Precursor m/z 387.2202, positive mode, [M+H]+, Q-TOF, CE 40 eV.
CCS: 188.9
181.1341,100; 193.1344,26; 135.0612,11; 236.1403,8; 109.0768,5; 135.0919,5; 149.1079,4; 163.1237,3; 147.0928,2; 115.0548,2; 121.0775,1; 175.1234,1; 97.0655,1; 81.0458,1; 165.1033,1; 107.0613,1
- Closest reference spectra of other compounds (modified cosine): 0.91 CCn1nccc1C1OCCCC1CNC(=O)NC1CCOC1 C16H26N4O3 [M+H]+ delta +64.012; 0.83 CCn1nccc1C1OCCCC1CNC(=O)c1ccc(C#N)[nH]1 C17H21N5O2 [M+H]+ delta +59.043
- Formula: C21H27FN4O2
- Groups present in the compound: urea, benzene ring, pyrazole
- What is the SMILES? c1cccc2c1CC(F)C2NC(=O)NCC1CCCOC1c1ccnn1CC
